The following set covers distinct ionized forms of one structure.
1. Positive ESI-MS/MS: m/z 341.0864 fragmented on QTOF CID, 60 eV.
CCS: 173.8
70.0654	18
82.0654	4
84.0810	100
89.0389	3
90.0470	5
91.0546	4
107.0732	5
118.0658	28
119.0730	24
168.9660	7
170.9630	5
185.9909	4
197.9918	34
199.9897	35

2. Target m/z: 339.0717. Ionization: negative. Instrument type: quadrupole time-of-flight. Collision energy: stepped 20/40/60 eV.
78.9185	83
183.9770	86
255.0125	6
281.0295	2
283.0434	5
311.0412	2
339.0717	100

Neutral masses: 340.0791 from 341.0864 as [M+H]+, 340.0790 from 339.0717 as [M-H]-.
FORMULA: C15H21BrN2O2
FRAGMENTS: from the [M+H]+ precursor, 197.9918 C8H9BrN+, 119.0730 C8H9N+, 118.0658 C8H8N+, 84.0810 C5H10N+, 70.0654 C4H8N+
SMILES: Cc1cc(Br)ccc1NC(=O)CN(CCCO)C1CC1
